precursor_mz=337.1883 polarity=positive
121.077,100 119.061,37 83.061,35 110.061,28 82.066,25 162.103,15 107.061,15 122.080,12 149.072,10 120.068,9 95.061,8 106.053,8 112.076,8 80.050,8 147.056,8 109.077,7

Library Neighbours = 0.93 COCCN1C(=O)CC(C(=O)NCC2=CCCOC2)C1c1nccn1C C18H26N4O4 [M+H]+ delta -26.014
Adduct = [M+H]+
Formula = C16H24N4O4
Smiles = C1C(=O)N(CCOC)C(c2nccn2C)C1C(=O)NC1(CO)CC1
Instrument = Bruker timsTOF Pro 2
Collision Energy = 60 eV
Ccs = 179.9
